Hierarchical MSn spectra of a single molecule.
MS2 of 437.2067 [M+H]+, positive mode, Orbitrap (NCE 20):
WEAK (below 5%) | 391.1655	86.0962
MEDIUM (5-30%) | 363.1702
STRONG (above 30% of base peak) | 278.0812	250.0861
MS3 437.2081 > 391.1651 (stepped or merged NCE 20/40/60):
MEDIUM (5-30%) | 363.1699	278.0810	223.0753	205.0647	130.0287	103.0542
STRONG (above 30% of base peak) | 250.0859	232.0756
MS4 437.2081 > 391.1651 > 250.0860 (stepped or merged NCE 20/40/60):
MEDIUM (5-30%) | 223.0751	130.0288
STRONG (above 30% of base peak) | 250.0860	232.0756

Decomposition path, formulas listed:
C25H29N2O5+ -(C2H6O)-> C23H23N2O4+ -(C7H11NO2)-> C16H12NO2+
What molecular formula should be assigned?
C25H28N2O5
Structure, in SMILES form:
CCOC(=O)C(CC(C)C)NC(=O)C(Cc1ccccc1)N1C(=O)c2ccccc2C1=O
